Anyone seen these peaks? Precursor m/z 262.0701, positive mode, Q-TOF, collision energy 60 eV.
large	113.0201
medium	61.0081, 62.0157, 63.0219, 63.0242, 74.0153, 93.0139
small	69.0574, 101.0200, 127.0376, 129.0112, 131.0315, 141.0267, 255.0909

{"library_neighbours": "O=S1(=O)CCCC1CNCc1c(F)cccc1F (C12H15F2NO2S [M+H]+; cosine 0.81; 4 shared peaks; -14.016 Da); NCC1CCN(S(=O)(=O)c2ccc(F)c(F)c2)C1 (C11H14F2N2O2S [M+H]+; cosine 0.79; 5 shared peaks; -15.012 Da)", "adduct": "[M+H-CH3OH]+", "candidate_formulas": "C10H19F4NS2 (-1.6 ppm), C12H17F2NO3S (-2.3 ppm), C12H20FNO2S2 (-9.9 ppm); 37 CHNOPSFCl formulas within 10 ppm", "formula": "C12H17F2NO3S", "precursor_ion": "C11H14F2NO2S+", "fragments": "113.0201 C6H3F2+; 93.0139 C6H2F+; 74.0153 C6H2+", "groups": "methoxy; sulfonamide; benzene ring; aryl fluoride", "smiles": "COC(CNS(=O)(=O)c1cccc(F)c1F)C(C)C"}
